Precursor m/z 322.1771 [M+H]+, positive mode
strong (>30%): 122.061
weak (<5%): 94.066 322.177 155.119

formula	C16H23N3O4
smiles	Cc1ccc(C(=O)N2CCN(C3(C(=O)O)CCOC3)CC2)n1C
instrument	Bruker timsTOF Pro 2
collision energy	stepped 20/40/60 eV
ccs	176.2
